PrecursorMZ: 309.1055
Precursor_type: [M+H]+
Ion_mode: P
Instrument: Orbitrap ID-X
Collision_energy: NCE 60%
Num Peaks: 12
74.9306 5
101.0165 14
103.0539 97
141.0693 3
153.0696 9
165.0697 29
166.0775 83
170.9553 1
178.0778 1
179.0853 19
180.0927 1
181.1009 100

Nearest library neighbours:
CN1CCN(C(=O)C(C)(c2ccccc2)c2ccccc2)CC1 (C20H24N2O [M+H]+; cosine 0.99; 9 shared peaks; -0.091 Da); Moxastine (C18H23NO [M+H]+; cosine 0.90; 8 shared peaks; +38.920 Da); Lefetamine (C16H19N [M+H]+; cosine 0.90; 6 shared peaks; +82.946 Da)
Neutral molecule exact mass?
308.0983
Proposed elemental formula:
C18H16N2OS
Which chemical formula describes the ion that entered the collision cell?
C18H17N2OS+
Product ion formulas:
181.1009 C14H13+; 179.0853 C14H11+; 166.0775 C13H10+; 165.0697 C13H9+; 103.0539 C8H7+; 101.0165 C3H5N2S+
Proposed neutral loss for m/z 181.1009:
C4H4N2OS
Putative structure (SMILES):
CC(C(=O)Nc1nccs1)(c1ccccc1)c1ccccc1
Compound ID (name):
2,2-diphenyl-N-(1,3-thiazol-2-yl)propanamide
